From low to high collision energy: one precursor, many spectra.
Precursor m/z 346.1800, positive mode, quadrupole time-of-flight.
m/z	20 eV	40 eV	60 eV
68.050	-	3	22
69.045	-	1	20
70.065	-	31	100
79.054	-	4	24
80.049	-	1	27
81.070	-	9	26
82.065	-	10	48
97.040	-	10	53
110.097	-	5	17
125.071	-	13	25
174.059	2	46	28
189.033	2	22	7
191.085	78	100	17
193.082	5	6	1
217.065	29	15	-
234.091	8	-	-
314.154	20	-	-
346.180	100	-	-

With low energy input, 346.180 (C15H28N3O4S+) is the prominent product ion; with high energy input, 70.065 (C4H8N+) is.
Adduct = [M+H]+
Formula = C15H27N3O4S
Smiles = COCC1(CNC(=O)N2CCC(N3CCCS3(=O)=O)C2)CCC1
